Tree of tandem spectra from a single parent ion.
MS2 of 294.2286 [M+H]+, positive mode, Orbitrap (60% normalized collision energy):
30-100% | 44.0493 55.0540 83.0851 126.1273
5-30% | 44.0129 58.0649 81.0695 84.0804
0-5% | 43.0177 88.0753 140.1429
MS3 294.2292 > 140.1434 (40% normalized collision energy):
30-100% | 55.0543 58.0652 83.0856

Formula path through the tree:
C15H28N5O+ -(C6H10N4O)-> C9H18N+
1. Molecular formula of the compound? C15H27N5O
2. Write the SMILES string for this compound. CCN(C(=O)Cn1nnnc1C(C)(C)C)C1CCCCC1
